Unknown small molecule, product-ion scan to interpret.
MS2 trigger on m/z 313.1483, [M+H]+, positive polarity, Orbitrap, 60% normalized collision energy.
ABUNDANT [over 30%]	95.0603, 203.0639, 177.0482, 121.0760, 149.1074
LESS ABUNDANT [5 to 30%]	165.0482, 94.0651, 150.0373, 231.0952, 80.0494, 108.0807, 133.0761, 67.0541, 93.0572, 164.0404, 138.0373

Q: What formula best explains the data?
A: C17H20N4S
Q: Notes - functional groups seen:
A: benzene ring; piperidine; pyrazole; thiazole
Q: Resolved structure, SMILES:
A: Cc1cccc2sc(N3CCCCC3c3cnn(C)c3)nc12
